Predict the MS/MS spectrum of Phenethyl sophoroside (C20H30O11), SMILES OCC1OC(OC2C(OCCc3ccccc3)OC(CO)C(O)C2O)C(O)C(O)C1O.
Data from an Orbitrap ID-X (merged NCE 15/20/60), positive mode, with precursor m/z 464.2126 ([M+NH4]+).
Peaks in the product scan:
m/z 57.033 6 | 61.028 10 | 69.033 18 | 73.028 3 | 81.033 7 | 85.028 83 | 97.028 20 | 99.044 4 | 105.070 3 | 109.028 8 | 127.039 27 | 145.050 100 | 163.060 50 | 285.134 30 | 289.093 4 | 325.114 28.
